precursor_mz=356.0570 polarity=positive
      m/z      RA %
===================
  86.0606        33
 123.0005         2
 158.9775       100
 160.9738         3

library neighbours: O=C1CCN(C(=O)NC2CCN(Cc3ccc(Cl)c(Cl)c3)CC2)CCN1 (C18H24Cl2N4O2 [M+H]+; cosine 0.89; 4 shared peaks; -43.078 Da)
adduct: [M+H]+
neutral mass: 355.0490
formula: C15H15Cl2N3O3
smiles: Cc1noc(C2COCCN2C(=O)Cc2c(Cl)cccc2Cl)n1
instrument: Bruker timsTOF Pro 2
collision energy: 40 eV
ccs: 173.9
